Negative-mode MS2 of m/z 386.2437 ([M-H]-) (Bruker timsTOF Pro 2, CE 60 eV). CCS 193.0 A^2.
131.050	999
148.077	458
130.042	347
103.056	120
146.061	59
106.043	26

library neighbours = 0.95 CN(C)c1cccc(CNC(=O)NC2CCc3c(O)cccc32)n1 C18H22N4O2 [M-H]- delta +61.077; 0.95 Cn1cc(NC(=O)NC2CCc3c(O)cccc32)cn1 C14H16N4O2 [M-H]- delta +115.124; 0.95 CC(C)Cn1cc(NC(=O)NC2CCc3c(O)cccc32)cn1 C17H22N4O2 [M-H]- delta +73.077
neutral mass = 387.2522
formula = C22H33N3O3
smiles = O=C(NCC1(CN2CCOCC2)CCCCC1)NC1CCc2c(O)cccc21
